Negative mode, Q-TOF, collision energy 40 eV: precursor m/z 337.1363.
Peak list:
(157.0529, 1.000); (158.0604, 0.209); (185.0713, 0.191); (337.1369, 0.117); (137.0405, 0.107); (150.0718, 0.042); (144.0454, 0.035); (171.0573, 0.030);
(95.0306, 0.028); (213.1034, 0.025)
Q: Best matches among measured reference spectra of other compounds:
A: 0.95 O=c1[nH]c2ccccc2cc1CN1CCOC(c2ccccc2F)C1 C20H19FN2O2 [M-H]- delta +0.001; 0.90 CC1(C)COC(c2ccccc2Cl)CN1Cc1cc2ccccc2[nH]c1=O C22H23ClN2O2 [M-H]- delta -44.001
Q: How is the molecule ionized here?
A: [M-H]-
Q: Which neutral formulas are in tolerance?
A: C21H23O2P (0.0 ppm), C11H21F2N6O2P (+1.2 ppm), C20H19FN2O2 (+1.5 ppm), C23H18N2O (+4.9 ppm), C11H22F4N2O5 (-8.6 ppm); 53 CHNOPSFCl formulas within 10 ppm
Q: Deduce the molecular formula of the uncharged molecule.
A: C20H19FN2O2
Q: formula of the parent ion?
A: C20H18FN2O2-
Q: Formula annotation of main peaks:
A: 185.0713 C11H9N2O-, 158.0604 C10H8NO-, 157.0529 C10H7NO-, 150.0718 C9H9FN-, 137.0405 C8H6FO-
Q: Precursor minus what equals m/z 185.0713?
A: C9H9FO
Q: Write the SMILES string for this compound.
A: O=c1[nH]c2ccccc2cc1CN1CCOC(c2cccc(F)c2)C1
